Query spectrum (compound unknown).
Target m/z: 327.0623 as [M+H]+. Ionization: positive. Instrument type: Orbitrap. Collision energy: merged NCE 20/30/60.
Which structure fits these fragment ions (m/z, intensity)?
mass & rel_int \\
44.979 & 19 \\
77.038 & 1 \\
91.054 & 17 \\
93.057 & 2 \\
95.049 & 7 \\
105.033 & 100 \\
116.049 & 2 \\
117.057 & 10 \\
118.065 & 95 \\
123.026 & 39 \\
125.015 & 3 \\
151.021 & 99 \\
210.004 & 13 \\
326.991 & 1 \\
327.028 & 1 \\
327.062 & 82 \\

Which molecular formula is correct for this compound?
C17H14N2OS2
Report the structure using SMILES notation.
Cc1ccccc1-c1nsc(SCC(=O)c2ccccc2)n1
